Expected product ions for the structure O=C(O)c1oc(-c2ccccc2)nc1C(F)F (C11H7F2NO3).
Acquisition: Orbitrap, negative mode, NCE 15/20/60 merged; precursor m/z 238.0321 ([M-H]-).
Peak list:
strong (>30%): 70.9934 174.0356 194.0417
medium (5-30%): 42.9985 90.9998
weak (<5%): 50.0031 117.0341 238.0314
